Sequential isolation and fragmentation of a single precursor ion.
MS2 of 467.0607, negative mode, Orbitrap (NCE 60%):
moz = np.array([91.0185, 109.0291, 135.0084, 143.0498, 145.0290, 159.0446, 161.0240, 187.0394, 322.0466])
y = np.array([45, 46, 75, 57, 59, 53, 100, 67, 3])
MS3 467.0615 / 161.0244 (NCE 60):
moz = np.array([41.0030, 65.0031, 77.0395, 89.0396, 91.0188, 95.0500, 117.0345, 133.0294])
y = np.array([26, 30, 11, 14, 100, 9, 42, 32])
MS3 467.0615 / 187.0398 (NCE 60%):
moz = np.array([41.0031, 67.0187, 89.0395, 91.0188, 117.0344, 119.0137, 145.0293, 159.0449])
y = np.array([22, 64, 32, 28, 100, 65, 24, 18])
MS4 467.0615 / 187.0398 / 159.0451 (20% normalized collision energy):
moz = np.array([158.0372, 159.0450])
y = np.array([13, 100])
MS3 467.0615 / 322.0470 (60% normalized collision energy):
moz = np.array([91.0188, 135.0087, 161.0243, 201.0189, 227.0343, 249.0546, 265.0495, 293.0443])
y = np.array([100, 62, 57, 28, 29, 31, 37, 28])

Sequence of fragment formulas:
C23H15O11-, minus C14H10O8 gives C9H5O3-
C23H15O11-, minus C12H8O8 gives C11H7O3-, minus CO gives C10H7O2-
ADDUCT: [M-H]-
FORMULA: C23H16O11
CLASS: 1-benzopyrans
SMILES: O=C(O)c1cc(=O)c2c(OCC(O)COc3cccc4oc(C(=O)O)cc(=O)c34)cccc2o1
NAME: cromolyn
